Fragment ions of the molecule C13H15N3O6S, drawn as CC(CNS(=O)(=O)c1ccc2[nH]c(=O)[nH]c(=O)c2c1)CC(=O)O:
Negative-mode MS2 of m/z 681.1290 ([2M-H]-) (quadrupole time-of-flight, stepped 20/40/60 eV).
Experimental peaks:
240.0085 ... 18 C8H6N3O4S- / 296.0708 ... 4 C12H14N3O4S-
340.0612 ... 100 C13H14N3O6S-
CCS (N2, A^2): 230.6
